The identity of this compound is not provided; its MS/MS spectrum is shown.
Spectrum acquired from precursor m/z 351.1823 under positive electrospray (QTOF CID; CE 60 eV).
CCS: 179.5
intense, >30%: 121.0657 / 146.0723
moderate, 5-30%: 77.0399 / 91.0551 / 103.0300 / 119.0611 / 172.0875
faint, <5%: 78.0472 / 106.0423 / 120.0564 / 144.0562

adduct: [M+H]+
precursor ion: C20H23N4O2+
fragments: 146.0723 C8H8N3+, 121.0657 C8H9O+, 119.0611 C7H7N2+
formula: C20H22N4O2
smiles: COc1ccc(CCC(=O)N2CCN(c3cc(C#N)ccn3)CC2)cc1
name: 2-{4-[3-(4-methoxyphenyl)propanoyl]piperazin-1-yl}pyridine-4-carbonitrile
